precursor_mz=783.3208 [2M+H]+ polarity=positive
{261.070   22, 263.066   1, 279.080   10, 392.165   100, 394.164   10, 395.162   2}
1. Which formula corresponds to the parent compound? C19H25N3O4S
2. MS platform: Bruker timsTOF Pro 2
3. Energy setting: 20/40/60 eV combined
4. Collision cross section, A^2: 275.0
